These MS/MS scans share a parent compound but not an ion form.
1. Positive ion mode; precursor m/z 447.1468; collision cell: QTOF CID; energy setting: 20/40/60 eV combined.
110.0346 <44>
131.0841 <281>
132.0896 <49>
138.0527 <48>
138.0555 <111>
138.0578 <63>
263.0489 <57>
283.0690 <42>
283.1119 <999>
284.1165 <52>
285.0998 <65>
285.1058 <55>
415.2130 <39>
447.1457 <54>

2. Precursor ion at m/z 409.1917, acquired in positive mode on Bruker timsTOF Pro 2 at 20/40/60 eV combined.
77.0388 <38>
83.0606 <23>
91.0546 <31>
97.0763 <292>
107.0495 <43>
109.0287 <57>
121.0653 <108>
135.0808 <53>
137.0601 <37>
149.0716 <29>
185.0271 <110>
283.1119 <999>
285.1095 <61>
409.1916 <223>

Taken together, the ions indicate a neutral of 408.1836 from 447.1468 as [M+K]+, 408.1844 from 409.1917 as [M+H]+.
Predicted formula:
C19H28N4O4S
Annotate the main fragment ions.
from the [M+K]+ precursor, 283.1119 C13H19N2O3S+, 110.0346 C4H4N3O+
What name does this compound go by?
1-[(5-tert-butyl-1,2,4-oxadiazol-3-yl)methyl]-4-(4-ethoxybenzenesulfonyl)piperazine
Q: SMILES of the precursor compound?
CCOc1ccc(S(=O)(=O)N2CCN(Cc3noc(C(C)(C)C)n3)CC2)cc1
